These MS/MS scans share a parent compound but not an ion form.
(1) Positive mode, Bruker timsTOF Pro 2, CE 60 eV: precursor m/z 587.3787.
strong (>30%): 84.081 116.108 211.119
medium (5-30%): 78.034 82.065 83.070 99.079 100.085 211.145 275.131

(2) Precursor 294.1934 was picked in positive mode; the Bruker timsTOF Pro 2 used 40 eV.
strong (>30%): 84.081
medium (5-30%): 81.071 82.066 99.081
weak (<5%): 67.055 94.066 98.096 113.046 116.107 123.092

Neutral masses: 293.1857 from 587.3787 as [2M+H]+, 293.1861 from 294.1934 as [M+H]+.
What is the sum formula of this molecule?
C14H23N5O2
Main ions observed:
from the [M+H]+ precursor, 99.081 C6H11O+; 84.081 C5H10N+; 82.066 C5H8N+; 81.071 C6H9+
Candidate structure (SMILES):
CC(NC(=O)c1cn(C2CCNCC2)nn1)C1CCCO1
